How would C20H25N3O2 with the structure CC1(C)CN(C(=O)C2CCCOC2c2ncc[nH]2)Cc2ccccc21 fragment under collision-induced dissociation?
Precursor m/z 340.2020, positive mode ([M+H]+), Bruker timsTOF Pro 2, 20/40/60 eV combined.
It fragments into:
masses = [91.0548, 92.0513, 105.0705, 107.0608, 111.0447, 115.0548, 117.0700, 130.0781, 133.0765, 135.0921, 145.1015, 151.0508, 161.0713, 162.1281, 179.0820, 340.2026]
heights = [8, 3, 5, 7, 10, 3, 11, 5, 14, 4, 27, 5, 8, 29, 71, 100]
annotation = ["C7H7+", "C6H6N+", "C8H9+", "C6H7N2+", "C6H7O2+", "C9H7+", "C9H9+", "C10H10+", "C8H9N2+", "C8H11N2+", "C11H13+", "C7H7N2O2+", "C9H9N2O+", "C11H16N+", "C9H11N2O2+", "C20H26N3O2+"]
Collision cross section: 182.2
